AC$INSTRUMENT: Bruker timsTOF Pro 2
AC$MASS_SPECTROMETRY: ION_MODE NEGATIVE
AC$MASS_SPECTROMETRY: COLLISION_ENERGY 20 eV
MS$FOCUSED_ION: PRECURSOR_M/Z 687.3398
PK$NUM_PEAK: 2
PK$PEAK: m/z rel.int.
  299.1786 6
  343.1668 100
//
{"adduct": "[2M-H]-", "formula": "C19H24N2O4"}
